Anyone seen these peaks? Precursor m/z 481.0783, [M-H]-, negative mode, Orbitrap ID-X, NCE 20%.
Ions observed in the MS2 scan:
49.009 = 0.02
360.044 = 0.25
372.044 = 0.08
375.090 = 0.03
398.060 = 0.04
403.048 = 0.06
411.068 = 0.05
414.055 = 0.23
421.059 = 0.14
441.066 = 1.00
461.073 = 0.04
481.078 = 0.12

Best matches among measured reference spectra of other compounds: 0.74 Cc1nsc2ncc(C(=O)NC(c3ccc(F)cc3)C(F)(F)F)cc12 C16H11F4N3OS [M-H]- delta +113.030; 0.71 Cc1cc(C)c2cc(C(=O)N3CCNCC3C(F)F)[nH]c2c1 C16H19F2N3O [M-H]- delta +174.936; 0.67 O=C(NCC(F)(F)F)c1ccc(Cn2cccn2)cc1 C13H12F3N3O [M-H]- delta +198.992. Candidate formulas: C24H22Cl2F2O4 (-1.5 ppm), C15H28FO10PS2 (+2.1 ppm), C19H28Cl2N2O4S2 (-2.4 ppm), C23H14ClF3N6O (-2.9 ppm), C19H15F4N6O3P (-4.9 ppm); 252 CHNOPSFCl formulas within 5 ppm. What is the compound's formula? C23H14ClF3N6O. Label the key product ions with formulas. 461.073 C23H12ClF2N6O-; 441.066 C23H11ClFN6O-; 421.059 C23H10ClN6O-. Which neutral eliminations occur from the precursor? FH (hydrogen fluoride) to 461.073. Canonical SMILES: [O-][n+]1cccc(-c2nc3c(Cl)cccc3cc2C(Nc2ncnc3cccnc23)C(F)(F)F)c1. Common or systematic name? Seletalisib.
